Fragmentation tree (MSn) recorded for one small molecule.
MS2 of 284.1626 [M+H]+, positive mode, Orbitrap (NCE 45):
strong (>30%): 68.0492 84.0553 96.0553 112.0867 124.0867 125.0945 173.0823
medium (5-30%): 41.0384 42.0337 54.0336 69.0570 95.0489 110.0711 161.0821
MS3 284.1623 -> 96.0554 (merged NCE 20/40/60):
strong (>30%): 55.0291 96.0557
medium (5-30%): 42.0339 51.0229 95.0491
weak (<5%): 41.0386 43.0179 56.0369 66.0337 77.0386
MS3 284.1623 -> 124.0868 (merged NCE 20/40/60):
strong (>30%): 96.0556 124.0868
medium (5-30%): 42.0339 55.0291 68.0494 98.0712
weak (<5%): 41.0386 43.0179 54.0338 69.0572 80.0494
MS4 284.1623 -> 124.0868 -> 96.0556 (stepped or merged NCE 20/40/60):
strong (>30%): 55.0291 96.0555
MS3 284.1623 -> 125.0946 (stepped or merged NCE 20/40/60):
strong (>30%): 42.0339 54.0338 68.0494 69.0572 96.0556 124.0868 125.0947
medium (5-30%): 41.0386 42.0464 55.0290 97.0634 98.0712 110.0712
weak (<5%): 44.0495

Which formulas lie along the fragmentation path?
C14H18N7+ -(C10H12N4)-> C4H6N3+
C14H18N7+ -(C8H8N4)-> C6H10N3+ -(C2H4)-> C4H6N3+
C14H18N7+ -(C8H7N4)-> C6H11N3+
Give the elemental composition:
C14H17N7
What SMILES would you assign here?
CCn1nnc(C)c1CNc1cnn(-c2ccccc2)n1
